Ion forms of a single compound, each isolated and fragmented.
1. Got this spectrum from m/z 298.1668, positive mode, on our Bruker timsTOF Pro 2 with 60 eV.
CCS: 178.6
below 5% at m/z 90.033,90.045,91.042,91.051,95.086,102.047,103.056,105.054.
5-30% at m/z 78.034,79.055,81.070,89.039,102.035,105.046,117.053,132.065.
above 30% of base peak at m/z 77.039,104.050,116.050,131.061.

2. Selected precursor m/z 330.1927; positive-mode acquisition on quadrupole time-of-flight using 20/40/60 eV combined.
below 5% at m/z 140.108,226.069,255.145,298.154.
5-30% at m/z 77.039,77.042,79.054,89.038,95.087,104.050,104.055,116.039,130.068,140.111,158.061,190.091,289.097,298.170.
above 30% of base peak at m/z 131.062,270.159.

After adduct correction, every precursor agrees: 329.1857 from 298.1668 as [M+H-CH3OH]+; 329.1854 from 330.1927 as [M+H]+.
formula: C17H23N5O2
fragments: from the [M+H-CH3OH]+ precursor, 116.050 C8H6N+, 104.050 C7H6N+, 89.039 C7H5+, 78.034 C5H4N+, 77.039 C6H5+
smiles: C1(CC(=O)NCc2ccc(-c3nnn[nH]3)cc2)CCC(OC)CC1
